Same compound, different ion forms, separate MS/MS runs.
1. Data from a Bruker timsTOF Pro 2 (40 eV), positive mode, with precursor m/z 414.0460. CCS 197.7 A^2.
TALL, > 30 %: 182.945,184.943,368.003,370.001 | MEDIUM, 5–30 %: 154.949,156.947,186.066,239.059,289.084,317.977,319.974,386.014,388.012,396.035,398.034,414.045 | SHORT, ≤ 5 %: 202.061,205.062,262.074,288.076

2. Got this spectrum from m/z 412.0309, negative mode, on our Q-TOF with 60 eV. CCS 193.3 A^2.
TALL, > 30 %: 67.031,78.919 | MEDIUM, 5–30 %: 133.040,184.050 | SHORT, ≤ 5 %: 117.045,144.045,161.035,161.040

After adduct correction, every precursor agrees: 413.0387 from 414.0460 as [M+H]+, 413.0382 from 412.0309 as [M-H]-.
Q: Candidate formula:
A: C19H16BrN3O3
Q: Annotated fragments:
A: from the [M+H]+ precursor, 386.014 C17H13BrN3O3+, 368.003 C17H11BrN3O2+, 317.977 C14H9BrNO3+, 186.066 C10H8N3O+, 182.945 C7H4BrO+
Q: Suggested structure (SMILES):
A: CCOC(=O)c1ccc(-n2ccnc2)c(NC(=O)c2cccc(Br)c2)c1
